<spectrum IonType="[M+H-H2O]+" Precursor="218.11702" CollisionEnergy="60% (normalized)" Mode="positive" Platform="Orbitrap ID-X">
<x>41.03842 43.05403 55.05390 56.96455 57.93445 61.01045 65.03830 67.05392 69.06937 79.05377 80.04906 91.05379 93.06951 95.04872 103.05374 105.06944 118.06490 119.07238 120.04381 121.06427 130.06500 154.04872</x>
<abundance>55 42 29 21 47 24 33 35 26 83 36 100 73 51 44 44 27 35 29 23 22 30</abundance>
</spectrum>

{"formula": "C13H17NO3", "smiles": "CC(C)C1CCc2[nH]c(=O)c(C(=O)O)cc2C1"}
